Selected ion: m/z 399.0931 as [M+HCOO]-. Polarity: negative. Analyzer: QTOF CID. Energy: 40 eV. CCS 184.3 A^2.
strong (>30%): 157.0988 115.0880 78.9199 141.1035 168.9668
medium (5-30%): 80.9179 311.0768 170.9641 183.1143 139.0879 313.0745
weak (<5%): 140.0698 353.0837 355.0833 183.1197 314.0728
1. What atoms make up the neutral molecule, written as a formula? C16H23BrN2O2
2. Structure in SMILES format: CC(=O)NC(C(=O)NC(C)Cc1ccc(Br)cc1)C(C)C
